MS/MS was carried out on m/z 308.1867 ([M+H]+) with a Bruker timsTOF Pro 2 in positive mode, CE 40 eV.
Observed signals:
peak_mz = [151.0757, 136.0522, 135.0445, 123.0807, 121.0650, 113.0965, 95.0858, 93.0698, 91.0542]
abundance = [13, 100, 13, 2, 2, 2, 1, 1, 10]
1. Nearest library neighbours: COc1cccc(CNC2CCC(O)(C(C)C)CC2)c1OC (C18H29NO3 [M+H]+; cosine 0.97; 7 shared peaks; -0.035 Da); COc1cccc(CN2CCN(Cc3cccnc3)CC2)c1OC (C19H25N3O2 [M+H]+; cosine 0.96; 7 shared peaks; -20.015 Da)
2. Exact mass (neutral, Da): 307.1784
3. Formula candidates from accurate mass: C10H22F5N5 (-0.4 ppm), C17H25NO4 (+3.5 ppm), C12H23F2N5O2 (-8.3 ppm); 16 CHNOPSFCl formulas within 10 ppm
4. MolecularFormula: C17H25NO4
5. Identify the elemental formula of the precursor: C17H26NO4+
6. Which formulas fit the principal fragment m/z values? 151.0757 C9H11O2+; 136.0522 C8H8O2+; 135.0445 C8H7O2+; 91.0542 C7H7+
7. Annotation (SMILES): O(C)c1c(CNC(=O)C2CCCOC2CC)cccc1OC
